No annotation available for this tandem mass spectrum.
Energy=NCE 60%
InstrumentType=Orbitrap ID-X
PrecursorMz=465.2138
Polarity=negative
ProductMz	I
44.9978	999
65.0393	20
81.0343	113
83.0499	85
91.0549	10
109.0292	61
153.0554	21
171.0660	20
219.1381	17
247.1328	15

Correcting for [M+HCOO]-, the parent compound comes out at 465.2138 - 44.9982 = 420.2156 Da.
Candidates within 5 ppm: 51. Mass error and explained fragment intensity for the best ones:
C24H36O2S2 -0.2 ppm, 100%
C24H28N4O3 -1.3 ppm, 100%
C23H32O7 +1.9 ppm, 100%
Rather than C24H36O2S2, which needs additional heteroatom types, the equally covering C23H32O7 is selected (+1.9 ppm, RDBE 8).
Identify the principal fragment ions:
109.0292 C6H5O2-, loss of C18H28O7
83.0499 C5H7O-, loss of C19H26O8
81.0343 C5H5O-, loss of C19H28O8
44.9978 CHO2-, loss of C23H32O7
Give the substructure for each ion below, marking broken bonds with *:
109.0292 *C(=O)C=CC=CC(*)O
NP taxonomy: Terpenoids > Sesquiterpenoids
Conclusion: threo-6'-Hydroxyustusolate C, C23H32O7, CC(O)C(O)C=CC=CC(=O)OC1C=C2COC(=O)C2(O)C2(C)CCCC(C)(C)C12.
